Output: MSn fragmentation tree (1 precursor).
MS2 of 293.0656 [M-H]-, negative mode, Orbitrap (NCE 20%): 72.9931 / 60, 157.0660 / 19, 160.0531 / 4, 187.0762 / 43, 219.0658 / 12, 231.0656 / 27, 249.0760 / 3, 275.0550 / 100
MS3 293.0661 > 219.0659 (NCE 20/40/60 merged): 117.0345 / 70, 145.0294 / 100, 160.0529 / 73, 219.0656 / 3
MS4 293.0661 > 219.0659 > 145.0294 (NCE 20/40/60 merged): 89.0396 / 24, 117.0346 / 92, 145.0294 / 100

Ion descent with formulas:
C14H13O7- -(C2H2O3)-> C12H11O4- -(C3H6O2)-> C9H5O2-
State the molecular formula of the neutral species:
C14H14O7
Can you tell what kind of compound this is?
Isocoumarins and derivatives
Which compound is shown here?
3-(6,8-Dimethoxy-1-oxoisochromen-3-yl)-2-hydroxypropanoic acid
What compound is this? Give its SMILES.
COc1cc(OC)c2c(=O)oc(CC(O)C(=O)O)cc2c1
